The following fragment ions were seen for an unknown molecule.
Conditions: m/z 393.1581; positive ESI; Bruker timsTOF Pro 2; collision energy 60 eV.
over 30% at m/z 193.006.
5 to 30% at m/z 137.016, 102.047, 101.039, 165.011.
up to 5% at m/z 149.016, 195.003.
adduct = [M+H]+
neutral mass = 392.1503
precursor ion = C20H26ClN2O4+
fragments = 193.006 C10H6ClO2+, 165.011 C9H6ClO+, 149.016 C9H6Cl+, 137.016 C8H6Cl+, 102.047 C8H6+, 101.039 C8H5+
formula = C20H25ClN2O4
rdbe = 9
groups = amide, alcohol, tertiary amine, benzene ring, piperidine, morpholine, furan
smiles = Cc1c(C(=O)N2CCC(O)(CN3CCOCC3)CC2)oc2ccc(Cl)cc12
